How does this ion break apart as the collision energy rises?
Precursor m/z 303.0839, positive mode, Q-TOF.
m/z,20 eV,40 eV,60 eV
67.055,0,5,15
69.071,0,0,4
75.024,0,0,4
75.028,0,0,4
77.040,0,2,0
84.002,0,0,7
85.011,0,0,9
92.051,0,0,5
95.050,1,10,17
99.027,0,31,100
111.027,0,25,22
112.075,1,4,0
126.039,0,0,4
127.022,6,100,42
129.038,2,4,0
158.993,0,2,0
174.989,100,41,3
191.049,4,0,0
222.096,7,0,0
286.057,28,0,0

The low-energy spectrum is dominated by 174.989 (C6H7O2S2+), the high-energy spectrum by 99.027 (C5H7S+).
{"adduct": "[M+H]+", "formula": "C12H18N2O3S2", "smiles": "Cc1cc(S(=O)(=O)NC2CCCC2C(N)=O)sc1C"}
